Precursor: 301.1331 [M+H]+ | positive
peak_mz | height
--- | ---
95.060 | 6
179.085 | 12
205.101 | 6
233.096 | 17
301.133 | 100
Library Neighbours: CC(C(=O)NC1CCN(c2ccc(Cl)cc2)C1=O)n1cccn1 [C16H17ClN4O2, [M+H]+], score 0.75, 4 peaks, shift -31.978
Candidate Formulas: C12H20N4O3S (+0.7 ppm), C11H22ClFN2O4 (+2.0 ppm), C14H21ClF4 (-3.2 ppm), C9H18F2N4O5 (+4.3 ppm); 18 CHNOPSFCl formulas within 5 ppm
Formula: C12H20N4O3S
Smiles: CC(C(=O)N1CCCN(S(C)(=O)=O)CC1)n1cccn1
Instrument: Orbitrap ID-X
Collision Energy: NCE 20
